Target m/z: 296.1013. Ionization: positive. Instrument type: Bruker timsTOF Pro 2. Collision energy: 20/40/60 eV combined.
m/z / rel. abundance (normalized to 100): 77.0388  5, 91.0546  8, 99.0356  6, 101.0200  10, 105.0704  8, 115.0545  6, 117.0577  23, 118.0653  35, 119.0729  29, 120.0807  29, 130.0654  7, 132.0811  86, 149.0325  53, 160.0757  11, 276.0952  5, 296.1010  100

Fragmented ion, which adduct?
[M+H]+
What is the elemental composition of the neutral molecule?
C14H12F3N3O
Putative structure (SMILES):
O=C(Cn1ccc(C(F)(F)F)n1)N1CCc2ccccc21
